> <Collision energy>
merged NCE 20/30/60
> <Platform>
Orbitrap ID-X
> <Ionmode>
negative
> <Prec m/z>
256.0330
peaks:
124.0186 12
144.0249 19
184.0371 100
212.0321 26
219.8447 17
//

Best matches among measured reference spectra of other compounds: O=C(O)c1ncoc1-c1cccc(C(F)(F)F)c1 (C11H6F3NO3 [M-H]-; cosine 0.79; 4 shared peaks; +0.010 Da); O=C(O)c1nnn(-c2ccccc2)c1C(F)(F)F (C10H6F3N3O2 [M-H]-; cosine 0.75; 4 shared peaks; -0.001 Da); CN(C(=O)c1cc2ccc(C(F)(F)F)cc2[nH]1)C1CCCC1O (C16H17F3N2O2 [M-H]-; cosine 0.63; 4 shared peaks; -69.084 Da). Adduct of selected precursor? [M-H]-. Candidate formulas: C5H7ClF3N7 (-0.3 ppm), C8H17ClNO2PS (-1.3 ppm), C6H13FN3O3PS (+1.4 ppm), C10H6F3N3O2 (-3.6 ppm); 12 CHNOPSFCl formulas within 5 ppm. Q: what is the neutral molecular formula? C10H6F3N3O2. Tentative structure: O=C(O)c1cn(-c2cccc(C(F)(F)F)c2)nn1.
